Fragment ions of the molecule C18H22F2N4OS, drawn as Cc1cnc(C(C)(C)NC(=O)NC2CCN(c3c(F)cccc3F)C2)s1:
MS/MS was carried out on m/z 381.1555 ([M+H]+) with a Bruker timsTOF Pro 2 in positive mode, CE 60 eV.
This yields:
Tall (over 30%): 140.0534 [C7H10NS+]. Medium (5 to 30%): 73.0116, 100.0222, 140.0313 [C7H4F2N+], 182.0783 [C10H10F2N+]. Short (up to 5%): 112.0221.
Collision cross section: 186.9
